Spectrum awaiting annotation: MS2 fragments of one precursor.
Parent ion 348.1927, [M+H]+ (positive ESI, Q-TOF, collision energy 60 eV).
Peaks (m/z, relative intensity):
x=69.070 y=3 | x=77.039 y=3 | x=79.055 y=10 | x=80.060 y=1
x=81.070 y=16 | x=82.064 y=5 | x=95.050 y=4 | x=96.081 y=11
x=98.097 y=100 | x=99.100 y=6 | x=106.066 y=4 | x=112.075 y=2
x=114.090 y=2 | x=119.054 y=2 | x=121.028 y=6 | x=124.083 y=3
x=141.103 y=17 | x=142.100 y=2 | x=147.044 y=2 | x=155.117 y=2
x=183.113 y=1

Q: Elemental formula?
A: C18H25N3O4
Q: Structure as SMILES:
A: CC(=O)NCC1CCN(C(=O)NCC2COc3ccccc3O2)CC1
Q: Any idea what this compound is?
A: N-[(2,3-dihydro-1,4-benzodioxin-2-yl)methyl]-4-(acetamidomethyl)piperidine-1-carboxamide
